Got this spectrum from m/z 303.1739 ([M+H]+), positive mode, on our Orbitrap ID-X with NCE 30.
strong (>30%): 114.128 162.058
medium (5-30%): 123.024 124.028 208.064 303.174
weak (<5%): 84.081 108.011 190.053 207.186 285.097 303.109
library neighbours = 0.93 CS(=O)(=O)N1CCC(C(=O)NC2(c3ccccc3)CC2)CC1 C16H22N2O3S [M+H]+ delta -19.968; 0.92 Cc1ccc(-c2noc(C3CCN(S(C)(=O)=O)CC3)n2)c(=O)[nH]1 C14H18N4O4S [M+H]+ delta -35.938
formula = C14H26N2O3S
smiles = CC1CC(C)CN(C(=O)C2CCCN(S(C)(=O)=O)C2)C1
